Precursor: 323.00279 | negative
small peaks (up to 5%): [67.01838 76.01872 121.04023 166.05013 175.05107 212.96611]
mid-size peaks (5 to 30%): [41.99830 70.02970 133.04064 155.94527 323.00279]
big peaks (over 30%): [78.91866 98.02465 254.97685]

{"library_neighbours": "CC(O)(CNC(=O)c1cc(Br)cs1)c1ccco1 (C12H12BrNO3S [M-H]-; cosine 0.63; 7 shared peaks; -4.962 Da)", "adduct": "[M-H]-", "formula": "C13H13BrN2O3", "smiles": "CC(O)(CNC(=O)c1cncc(Br)c1)c1ccco1", "instrument": "Orbitrap ID-X, MSn scans merged into one pseudo-MS2", "collision_energy": "merged NCE 20/30/40/60"}
